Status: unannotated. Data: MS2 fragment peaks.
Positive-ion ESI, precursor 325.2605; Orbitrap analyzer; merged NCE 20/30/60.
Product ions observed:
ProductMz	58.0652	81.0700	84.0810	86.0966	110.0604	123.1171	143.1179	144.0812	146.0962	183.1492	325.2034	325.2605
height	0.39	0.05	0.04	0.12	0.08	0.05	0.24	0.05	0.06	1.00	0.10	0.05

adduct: [M+H]+
neutral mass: 324.2525
precursor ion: C17H33N4O2+
formula: C17H32N4O2
smiles: CC1(C)CC(NC(=O)NCC(=O)N2CCCCC2)CC(C)(C)N1
